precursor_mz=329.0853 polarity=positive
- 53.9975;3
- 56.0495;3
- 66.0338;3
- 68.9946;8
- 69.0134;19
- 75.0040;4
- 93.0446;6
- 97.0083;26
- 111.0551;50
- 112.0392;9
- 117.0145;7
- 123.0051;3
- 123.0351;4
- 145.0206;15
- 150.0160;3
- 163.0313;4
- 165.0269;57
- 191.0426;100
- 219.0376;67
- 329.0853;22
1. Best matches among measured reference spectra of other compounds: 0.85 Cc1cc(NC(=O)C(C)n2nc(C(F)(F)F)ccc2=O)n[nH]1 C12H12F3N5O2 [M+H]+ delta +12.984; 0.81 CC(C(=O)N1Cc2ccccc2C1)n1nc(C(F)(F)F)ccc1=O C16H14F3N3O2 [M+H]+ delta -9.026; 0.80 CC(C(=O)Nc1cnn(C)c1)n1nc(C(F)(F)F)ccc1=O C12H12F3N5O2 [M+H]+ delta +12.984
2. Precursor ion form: [M+H]+
3. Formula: C13H11F3N4O3
4. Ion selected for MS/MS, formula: C13H12F3N4O3+
5. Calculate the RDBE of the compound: 9
6. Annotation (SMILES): CC(C(=O)Nc1ncccc1O)n1nc(C(F)(F)F)ccc1=O
7. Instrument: Orbitrap ID-X, MSn scans merged into one pseudo-MS2
8. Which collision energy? merged NCE 20/30/40/60
